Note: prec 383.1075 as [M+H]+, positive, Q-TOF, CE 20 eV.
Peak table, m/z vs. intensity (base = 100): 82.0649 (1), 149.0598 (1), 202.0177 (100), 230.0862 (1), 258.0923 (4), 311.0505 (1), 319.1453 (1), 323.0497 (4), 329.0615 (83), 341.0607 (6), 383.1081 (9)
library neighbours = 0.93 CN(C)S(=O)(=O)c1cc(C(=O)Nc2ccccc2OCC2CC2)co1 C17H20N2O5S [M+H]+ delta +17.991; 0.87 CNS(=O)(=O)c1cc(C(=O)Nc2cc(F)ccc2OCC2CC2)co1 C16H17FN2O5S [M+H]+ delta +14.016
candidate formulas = C17H19FN2O5S (+0.9 ppm), C16H22Cl2F2N2O2 (-6.3 ppm), C14H21Cl2FN4O3 (+7.2 ppm), C15H23ClO9 (-7.4 ppm); 169 CHNOPSFCl formulas within 10 ppm
formula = C17H19FN2O5S
groups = amide; sulfonamide; benzene ring; furan; aryl fluoride
smiles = CN(C)S(=O)(=O)c1cc(C(=O)Nc2ccc(F)cc2OCC2CC2)co1
